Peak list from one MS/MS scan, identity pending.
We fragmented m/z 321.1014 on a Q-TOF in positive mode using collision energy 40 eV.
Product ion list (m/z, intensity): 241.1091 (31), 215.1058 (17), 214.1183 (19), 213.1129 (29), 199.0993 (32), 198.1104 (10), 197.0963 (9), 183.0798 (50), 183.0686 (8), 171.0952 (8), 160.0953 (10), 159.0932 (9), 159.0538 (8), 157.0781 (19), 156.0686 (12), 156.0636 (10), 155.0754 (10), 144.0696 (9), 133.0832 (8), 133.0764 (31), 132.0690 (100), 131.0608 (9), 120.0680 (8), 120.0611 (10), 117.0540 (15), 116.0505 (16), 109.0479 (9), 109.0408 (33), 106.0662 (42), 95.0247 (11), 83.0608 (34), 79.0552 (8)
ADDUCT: [M+H]+
FORMULA: C14H16N4O3S
SMILES: Cn1nccc1C(=O)Nc1cccc2c1CCN2S(C)(=O)=O
NAME: N-(1-methanesulfonyl-2,3-dihydro-1H-indol-4-yl)-1-methyl-1H-pyrazole-5-carboxamide
